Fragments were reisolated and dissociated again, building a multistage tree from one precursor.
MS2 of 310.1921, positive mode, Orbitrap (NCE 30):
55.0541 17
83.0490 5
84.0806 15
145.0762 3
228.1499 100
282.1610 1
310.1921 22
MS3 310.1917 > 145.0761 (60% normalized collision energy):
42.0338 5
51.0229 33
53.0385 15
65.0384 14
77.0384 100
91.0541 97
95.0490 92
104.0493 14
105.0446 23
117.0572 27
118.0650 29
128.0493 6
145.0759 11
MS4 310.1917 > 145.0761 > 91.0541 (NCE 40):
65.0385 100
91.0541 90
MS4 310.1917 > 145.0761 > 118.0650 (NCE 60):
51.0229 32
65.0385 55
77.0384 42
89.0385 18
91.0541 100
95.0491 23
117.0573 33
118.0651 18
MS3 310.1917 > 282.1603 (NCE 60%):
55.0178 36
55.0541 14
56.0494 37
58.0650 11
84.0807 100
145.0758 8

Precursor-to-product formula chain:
C19H24N3O+ -(C10H15NO)-> C9H9N2+ -(C2H2N2)-> C7H7+
C19H24N3O+ -(C10H15NO)-> C9H9N2+ -(CHN)-> C8H8N+
C19H24N3O+ -(C2H4)-> C17H20N3O+
ADDUCT	[M+H]+
FORMULA	C19H23N3O
SMILES	O=C(C1CCC1)N1CCC(c2cnn(-c3ccccc3)c2)CC1
NAME	1-CYCLOBUTANECARBONYL-4-(1-PHENYL-1H-PYRAZOL-4-YL)PIPERIDINE
